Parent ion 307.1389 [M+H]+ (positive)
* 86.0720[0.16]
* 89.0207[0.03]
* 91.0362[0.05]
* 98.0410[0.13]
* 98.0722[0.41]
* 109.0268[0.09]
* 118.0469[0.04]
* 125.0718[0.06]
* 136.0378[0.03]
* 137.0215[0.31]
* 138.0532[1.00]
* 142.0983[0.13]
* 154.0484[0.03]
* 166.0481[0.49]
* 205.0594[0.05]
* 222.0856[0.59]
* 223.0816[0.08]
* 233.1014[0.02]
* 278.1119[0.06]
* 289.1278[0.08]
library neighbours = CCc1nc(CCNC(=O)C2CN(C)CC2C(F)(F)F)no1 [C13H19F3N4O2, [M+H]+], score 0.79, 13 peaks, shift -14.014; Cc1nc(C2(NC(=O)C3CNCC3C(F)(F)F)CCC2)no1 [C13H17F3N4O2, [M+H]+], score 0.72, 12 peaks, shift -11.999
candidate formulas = C10H22F3N2O3P (-1.3 ppm), C12H17F3N4O2 (+4.1 ppm), C17H22O3S (+8.7 ppm); 32 CHNOPSFCl formulas within 10 ppm
formula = C12H17F3N4O2
fragments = 222.0856 C8H11F3N3O+; 166.0481 C6H7F3NO+; 142.0983 C6H12N3O+; 138.0532 C5H7F3N+; 137.0215 C5H4F3O+; 109.0268 C4H4F3+; 98.0722 C4H8N3+; 86.0720 C3H8N3+
smiles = CCc1nc(CCNC(=O)C2CNCC2C(F)(F)F)no1
name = (3S,4S)-N-[2-(5-ethyl-1,2,4-oxadiazol-3-yl)ethyl]-4-(trifluoromethyl)pyrrolidine-3-carboxamide
instrument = Bruker timsTOF Pro 2
collision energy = 40 eV
